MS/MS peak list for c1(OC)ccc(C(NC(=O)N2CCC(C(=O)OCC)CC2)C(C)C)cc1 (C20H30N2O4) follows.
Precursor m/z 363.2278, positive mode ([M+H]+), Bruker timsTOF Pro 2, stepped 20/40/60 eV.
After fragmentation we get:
peak(91.055, 6); peak(121.065, 79); peak(135.081, 7); peak(158.118, 14); peak(163.113, 100); peak(184.097, 10); peak(255.171, 7); peak(363.228, 4)
CCS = 192.6
